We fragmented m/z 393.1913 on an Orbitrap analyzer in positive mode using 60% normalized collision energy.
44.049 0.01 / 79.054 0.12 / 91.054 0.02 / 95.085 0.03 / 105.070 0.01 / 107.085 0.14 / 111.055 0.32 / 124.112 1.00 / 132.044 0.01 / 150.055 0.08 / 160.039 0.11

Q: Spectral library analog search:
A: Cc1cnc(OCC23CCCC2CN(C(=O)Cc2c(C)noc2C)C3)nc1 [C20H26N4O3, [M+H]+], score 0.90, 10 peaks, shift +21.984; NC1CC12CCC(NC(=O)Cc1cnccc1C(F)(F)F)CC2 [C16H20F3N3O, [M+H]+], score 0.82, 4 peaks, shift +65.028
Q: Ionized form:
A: [M+H]+
Q: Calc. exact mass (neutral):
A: 392.1848
Q: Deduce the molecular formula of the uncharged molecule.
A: C22H24N4O3
Q: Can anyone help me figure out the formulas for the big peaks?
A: 160.039 C9H6NO2+, 124.112 C8H14N+, 111.055 C5H7N2O+, 107.085 C8H11+, 79.054 C6H7+
Q: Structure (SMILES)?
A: Cc1cnc(OCC23CCCC2CN(C(=O)Cc2noc4ccccc24)C3)nc1
